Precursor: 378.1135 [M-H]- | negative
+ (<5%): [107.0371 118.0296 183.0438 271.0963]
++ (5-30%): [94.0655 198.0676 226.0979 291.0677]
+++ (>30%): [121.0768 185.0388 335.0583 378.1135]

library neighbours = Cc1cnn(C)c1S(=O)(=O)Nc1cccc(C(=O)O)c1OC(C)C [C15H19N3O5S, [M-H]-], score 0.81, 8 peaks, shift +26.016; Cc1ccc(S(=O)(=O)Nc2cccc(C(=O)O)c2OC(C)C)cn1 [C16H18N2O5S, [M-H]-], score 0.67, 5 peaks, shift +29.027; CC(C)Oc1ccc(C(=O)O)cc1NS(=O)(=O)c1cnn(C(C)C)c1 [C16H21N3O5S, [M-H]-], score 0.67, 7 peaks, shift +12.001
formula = C17H21N3O5S
precursor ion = C17H20N3O5S-
fragments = 335.0583 C14H13N3O5S-, 185.0388 C7H9N2O2S-, 121.0768 C7H9N2-, 94.0655 C6H8N-
groups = carboxylic acid, aniline nitrogen, sulfonamide, benzene ring, pyrazole
smiles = C1CC1c1cnn(C)c1S(=O)(=O)Nc1cccc(C(=O)O)c1OC(C)C
name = 3-(4-cyclopropyl-1-methyl-1H-pyrazole-5-sulfonamido)-2-(propan-2-yloxy)benzoic acid
instrument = Bruker timsTOF Pro 2
collision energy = stepped 20/40/60 eV
ccs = 193.9
